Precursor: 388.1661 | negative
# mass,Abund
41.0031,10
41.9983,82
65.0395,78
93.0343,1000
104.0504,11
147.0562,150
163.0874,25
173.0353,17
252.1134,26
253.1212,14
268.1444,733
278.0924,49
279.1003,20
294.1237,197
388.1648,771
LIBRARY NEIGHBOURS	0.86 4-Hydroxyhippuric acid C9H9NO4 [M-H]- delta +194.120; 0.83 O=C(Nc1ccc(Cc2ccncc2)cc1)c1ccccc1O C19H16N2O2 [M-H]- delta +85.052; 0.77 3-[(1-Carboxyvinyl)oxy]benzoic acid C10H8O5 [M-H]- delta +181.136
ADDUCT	[M-H]-
NEUTRAL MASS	389.1739
FORMULA	C23H23N3O3
FRAGMENTS	294.1237 C17H16N3O2-; 278.0924 C16H12N3O2-; 268.1444 C16H18N3O-; 147.0562 C8H7N2O-; 93.0343 C6H5O-; 65.0395 C5H5-; 41.9983 CNO-
DIAGNOSTIC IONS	41.9983 = cyanate
SMILES	Cc1ccc(NC(=O)c2cccc(N(C)C)c2)cc1NC(=O)c1ccc(O)cc1
INSTRUMENT	Orbitrap ID-X, MSn scans merged into one pseudo-MS2
COLLISION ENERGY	stepped or merged NCE 20/40/45/60
